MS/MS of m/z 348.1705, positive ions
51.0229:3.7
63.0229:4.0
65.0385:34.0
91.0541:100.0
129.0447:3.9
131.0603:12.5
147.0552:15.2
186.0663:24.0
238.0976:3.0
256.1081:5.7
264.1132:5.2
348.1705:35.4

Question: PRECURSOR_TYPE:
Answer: [M+H]+
Question: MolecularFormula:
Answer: C21H21N3O2
Question: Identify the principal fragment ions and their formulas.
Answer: 256.1081 C14H14N3O2+; 186.0663 C10H8N3O+; 131.0603 C8H7N2+; 91.0541 C7H7+; 65.0385 C5H5+
Question: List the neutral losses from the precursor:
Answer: C7H8 (toluene) to 256.1081
Question: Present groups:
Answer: amide, benzene ring, pyridine
Question: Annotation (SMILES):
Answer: O=C(c1nccc2cccnc12)N(Cc1ccccc1)CC1CCCO1
Question: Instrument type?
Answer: Orbitrap ID-X, MSn scans merged into one pseudo-MS2
Question: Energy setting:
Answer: merged NCE 20/30/40/60
